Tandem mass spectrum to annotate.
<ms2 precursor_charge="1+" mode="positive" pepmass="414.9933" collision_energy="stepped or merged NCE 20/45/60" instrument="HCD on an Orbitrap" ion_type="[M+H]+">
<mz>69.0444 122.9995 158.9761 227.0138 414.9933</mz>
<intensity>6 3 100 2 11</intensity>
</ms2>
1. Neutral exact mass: 413.9860
2. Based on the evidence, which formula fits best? C18H14Cl4N2O
3. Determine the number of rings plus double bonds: 11
4. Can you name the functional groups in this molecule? benzene ring; imidazole; aryl chloride
5. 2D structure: Clc1ccc(COC(Cn2ccnc2)c2ccc(Cl)cc2Cl)c(Cl)c1
6. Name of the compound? Miconazole
